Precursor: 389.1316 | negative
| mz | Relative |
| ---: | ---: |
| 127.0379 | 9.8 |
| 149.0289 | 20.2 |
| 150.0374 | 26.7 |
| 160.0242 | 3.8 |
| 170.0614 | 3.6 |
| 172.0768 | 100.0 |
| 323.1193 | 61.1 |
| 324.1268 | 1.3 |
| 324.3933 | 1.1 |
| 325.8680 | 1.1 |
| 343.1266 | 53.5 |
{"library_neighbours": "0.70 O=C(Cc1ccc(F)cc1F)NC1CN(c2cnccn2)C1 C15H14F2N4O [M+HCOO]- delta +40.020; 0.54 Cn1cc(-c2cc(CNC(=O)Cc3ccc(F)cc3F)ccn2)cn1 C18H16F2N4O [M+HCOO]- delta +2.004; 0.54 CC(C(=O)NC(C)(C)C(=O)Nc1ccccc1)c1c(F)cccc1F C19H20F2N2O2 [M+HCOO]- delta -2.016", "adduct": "[M+HCOO]-", "formula": "C19H18F2N2O2", "fragments": "343.1266 C19H17F2N2O2-; 323.1193 C19H16FN2O2-; 172.0768 C11H10NO-; 170.0614 C11H8NO-; 127.0379 C7H5F2-", "rdbe": "11", "groups": "amide; lactam; benzene ring; aryl fluoride", "smiles": "N(C(=O)Cc1c(F)cccc1F)C(C)c1ccc2c(c1)CCC(=O)N2", "instrument": "Bruker timsTOF Pro 2", "collision_energy": "20/40/60 eV combined", "ccs": "196.0"}
